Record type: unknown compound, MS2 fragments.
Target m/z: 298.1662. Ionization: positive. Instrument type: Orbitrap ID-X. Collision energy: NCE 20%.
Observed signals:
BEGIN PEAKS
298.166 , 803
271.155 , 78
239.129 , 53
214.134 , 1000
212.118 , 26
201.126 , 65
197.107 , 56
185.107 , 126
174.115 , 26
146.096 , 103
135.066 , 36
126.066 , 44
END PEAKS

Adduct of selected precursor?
[M+H]+
Elemental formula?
C16H19N5O
Propose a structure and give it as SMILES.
Cc1ccc(C)c(-n2ncc(NCc3noc(C)n3)c2C)c1
